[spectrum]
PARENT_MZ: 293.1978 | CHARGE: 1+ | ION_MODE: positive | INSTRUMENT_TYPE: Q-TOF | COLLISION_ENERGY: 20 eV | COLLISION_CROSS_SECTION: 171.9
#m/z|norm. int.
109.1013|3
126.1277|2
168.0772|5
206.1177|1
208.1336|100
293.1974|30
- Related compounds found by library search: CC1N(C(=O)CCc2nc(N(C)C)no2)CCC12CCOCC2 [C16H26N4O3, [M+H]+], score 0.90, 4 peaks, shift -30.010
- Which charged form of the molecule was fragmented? [M+H]+
- Candidate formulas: C15H24N4O2 (+2.0 ppm), C13H29N2O3P (-3.6 ppm), C14H28O6 (+6.6 ppm); 10 CHNOPSFCl formulas within 10 ppm
- Molecular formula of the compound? C15H24N4O2
- What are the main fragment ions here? 168.0772 C7H10N3O2+, 109.1013 C8H13+
- Seeing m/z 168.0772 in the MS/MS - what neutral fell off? C8H15N
- Compound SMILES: CC1CC2(CCC2)CN1C(=O)CCc1nc(N(C)C)no1
